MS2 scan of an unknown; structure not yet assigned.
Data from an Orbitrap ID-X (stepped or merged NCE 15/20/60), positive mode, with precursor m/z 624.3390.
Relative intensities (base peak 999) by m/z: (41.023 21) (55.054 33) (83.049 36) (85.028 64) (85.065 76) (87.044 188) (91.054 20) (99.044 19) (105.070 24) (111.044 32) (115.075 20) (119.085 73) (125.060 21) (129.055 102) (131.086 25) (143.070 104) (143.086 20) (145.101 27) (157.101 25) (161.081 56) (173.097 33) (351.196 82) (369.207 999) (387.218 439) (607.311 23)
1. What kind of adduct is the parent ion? [M+NH4]+
2. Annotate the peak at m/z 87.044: C4H7O2+
3. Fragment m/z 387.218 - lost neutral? C9H19NO6
4. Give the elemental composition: C32H46O11
5. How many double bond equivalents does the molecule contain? 10
6. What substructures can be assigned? ester; lactone; alcohol; methoxy; steroid-type tetracycle
7. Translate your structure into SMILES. COC1C(O)C(C)OC(OC2C=C3C(OC(C)=O)CC4(O)C(CCC5(C)C(C6=CC(=O)OC6)CCC54O)C3(C)CC2)C1O
